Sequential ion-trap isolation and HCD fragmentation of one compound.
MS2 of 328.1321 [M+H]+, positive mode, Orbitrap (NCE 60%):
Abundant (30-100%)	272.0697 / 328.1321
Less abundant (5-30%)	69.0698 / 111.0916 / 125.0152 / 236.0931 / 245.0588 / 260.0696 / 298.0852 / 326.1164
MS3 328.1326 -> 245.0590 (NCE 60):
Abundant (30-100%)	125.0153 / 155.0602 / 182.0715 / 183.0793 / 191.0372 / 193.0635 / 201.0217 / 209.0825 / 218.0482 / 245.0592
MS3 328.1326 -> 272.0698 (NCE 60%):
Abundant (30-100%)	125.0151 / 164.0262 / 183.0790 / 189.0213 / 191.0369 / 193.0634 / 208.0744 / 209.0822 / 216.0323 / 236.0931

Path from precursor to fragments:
C17H19ClN5+ -(C5H9N)-> C12H10ClN4+
C17H19ClN5+ -(C4H8)-> C13H11ClN5+
{"formula": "C17H18ClN5", "smiles": "Cc1cc(Cl)ccc1-n1ncc2c(N3CCCCC3)ncnc21"}
